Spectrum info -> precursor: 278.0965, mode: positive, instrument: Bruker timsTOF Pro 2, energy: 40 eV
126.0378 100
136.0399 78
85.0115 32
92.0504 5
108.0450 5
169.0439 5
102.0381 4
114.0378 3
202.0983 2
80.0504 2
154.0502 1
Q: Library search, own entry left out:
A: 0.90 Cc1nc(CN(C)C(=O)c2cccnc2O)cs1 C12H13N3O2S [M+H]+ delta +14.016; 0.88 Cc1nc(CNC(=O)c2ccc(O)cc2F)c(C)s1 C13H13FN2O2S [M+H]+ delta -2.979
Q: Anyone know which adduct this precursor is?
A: [M+H]+
Q: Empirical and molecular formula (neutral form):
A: C13H15N3O2S
Q: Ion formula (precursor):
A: C13H16N3O2S+
Q: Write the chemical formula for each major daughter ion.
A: 169.0439 C7H9N2OS+, 136.0399 C7H6NO2+, 126.0378 C6H8NS+, 108.0450 C6H6NO+, 92.0504 C6H6N+
Q: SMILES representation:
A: Cc1nc(C)c(CNC(=O)c2cncc(C)c2O)s1
Q: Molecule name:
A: N-[(2,4-dimethyl-1,3-thiazol-5-yl)methyl]-4-hydroxy-5-methylpyridine-3-carboxamide
